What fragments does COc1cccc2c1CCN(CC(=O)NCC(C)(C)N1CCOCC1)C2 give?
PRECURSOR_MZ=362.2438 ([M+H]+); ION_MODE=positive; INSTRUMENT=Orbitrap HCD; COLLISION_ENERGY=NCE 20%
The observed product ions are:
Mz=176.1073 | i=0.14 | assignment=C11H14NO+
Mz=203.0816 | i=0.10 | assignment=C11H11N2O2+
Mz=275.1755 | i=0.59 | assignment=C16H23N2O2+
Mz=362.2432 | i=1.00 | assignment=C20H32N3O3+
